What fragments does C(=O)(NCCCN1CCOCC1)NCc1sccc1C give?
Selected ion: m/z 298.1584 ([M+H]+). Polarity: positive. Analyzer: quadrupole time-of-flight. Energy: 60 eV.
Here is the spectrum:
intense (>30%): 111.0267
moderate (5-30%): 100.0760, 77.0387, 78.0464, 67.0546
faint (<5%): 113.0226, 171.1132, 128.1073, 102.0919, 85.0107, 70.0650
CCS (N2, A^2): 165.8
